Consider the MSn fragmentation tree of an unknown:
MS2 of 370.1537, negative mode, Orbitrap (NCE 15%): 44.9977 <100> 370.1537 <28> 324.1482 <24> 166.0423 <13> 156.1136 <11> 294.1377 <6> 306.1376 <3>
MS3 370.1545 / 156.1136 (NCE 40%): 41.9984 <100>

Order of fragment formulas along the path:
C17H25ClN3O4-, minus C10H11ClO3 gives C7H14N3O-
How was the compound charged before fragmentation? [M+HCOO]-
Proposed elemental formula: C16H24ClN3O2
Q: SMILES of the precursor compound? NC1CCCC1CNC(=O)NCC(CO)c1ccc(Cl)cc1
